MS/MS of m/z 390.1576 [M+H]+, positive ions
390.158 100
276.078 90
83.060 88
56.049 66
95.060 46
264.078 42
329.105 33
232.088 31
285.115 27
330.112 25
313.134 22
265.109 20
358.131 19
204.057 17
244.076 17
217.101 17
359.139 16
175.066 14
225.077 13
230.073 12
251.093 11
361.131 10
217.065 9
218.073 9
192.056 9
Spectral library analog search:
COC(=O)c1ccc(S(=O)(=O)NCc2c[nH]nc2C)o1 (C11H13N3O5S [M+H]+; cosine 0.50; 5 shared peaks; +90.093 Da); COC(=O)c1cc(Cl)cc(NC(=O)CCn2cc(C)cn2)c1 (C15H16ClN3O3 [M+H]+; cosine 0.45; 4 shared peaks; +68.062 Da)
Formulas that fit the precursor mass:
C18H26ClF2N3S (-0.2 ppm), C19H24N3O4P (-0.3 ppm), C18H20FN5O4 (+1.0 ppm), C11H28N5O6PS (+1.4 ppm), C12H26Cl2FN7O2 (-1.5 ppm); 52 CHNOPSFCl formulas within 5 ppm
Assigned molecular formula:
C18H20FN5O4
Note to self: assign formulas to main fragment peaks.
329.105 C16H14FN4O3+; 285.115 C15H14FN4O+; 276.078 C13H11FN3O3+; 264.078 C12H11FN3O3+; 232.088 C12H11FN3O+; 95.060 C5H7N2+; 83.060 C4H7N2+; 56.049 C3H6N+
Class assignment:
Naphthyridines
Top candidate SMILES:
CON=C1CN(c2nc3c(cc2F)c(=O)c(C(=O)O)cn3C2CC2)CC1CN
Putative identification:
Gemifloxacin
Which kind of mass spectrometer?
Orbitrap ID-X
Energy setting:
merged NCE 15/20/60
